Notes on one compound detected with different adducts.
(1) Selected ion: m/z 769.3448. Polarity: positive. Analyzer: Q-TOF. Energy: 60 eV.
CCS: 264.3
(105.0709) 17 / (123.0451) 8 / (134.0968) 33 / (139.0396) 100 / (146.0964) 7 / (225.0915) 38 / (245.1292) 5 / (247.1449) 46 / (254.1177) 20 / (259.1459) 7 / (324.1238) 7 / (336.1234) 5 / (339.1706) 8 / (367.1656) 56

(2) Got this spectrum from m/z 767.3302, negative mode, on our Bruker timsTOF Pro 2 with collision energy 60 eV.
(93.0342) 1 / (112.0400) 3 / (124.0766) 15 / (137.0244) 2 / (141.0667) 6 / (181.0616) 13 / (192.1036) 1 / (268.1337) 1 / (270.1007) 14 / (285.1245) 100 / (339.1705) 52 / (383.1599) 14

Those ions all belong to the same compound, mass 384.1688 from 769.3448 as [2M+H]+; 384.1687 from 767.3302 as [2M-H]-.
Molecular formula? C21H24N2O5
Key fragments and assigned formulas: from the [2M+H]+ precursor, 367.1656 C21H23N2O4+; 247.1449 C14H19N2O2+; 139.0396 C7H7O3+; 134.0968 C9H12N+; 105.0709 C8H9+
Top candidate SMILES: Cc1oc(CN(C)C(=O)C2CC(=O)N(CCc3ccccc3)C2)cc1C(=O)O
